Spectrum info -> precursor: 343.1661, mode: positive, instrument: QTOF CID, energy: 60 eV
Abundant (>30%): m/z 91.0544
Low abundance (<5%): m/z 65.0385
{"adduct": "[M+H]+", "formula": "C19H22N2O4", "precursor_ion": "C19H23N2O4+", "smiles": "CC(C)N(CCC(=O)O)C(=O)c1ccc(OCc2ccccc2)nc1", "name": "3-{1-[6-(benzyloxy)pyridin-3-yl]-N-(propan-2-yl)formamido}propanoic acid"}
